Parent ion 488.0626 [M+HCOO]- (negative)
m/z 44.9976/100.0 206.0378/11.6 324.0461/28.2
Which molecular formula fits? C17H21N3O5S3
Class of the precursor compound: Organic acids and derivatives > Carboxylic acids and derivatives > Carboxylic acid derivatives
Top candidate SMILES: CN(C(=O)c1cc(-c2cccs2)n(C2CCS(=O)(=O)C2)n1)C1CCS(=O)(=O)C1
Instrument: Orbitrap ID-X
Energy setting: 20% (normalized)
